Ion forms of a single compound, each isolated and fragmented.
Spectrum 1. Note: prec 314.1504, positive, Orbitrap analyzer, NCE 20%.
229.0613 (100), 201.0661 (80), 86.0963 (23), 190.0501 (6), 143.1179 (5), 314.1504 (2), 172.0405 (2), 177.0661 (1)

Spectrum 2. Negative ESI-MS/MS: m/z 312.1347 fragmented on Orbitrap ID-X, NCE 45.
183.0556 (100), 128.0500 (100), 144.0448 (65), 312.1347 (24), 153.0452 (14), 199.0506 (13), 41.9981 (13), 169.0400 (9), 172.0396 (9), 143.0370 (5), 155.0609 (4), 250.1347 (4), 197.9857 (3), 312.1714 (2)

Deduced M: 313.1431 from 314.1504 as [M+H]+, 313.1420 from 312.1347 as [M-H]-.
Molecular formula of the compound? C17H19N3O3
What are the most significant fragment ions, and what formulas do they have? from the [M+H]+ precursor, 229.0613 C12H9N2O3+; 201.0661 C11H9N2O2+; 143.1179 C7H15N2O+; 86.0963 C5H12N+
Any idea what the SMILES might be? c1(=O)c(C(=O)NCC(=O)N2CCC(C)C2)c[nH]c2ccccc12
